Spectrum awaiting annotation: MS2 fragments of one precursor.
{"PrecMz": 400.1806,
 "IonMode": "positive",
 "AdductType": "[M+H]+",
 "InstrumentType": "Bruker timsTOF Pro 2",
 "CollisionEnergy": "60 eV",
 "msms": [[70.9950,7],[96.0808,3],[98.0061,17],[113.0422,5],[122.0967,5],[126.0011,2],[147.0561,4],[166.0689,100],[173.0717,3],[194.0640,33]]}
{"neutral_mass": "399.1729", "precursor_ion": "C20H26N5O2S+", "fragments": "194.0640 C10H12NOS+, 166.0689 C9H12NS+, 147.0561 C8H7N2O+, 98.0061 C4H4NS+", "formula": "C20H25N5O2S", "rdbe": "11", "groups": "amide; pyridine; piperazine; thiazole", "smiles": "Cc1nc(C2CCCC2)sc1C(=O)N1CCN(c2ncccc2C(N)=O)CC1"}
